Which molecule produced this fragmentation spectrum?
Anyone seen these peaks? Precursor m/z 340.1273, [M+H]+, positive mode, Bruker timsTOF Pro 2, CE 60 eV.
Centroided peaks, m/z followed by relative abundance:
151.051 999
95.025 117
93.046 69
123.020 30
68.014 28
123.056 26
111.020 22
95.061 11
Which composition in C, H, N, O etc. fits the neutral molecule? C16H16F3N3O2
Proposed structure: CCN(C(=O)c1cc2n(n1)CCCO2)c1ccc(C(F)(F)F)cc1
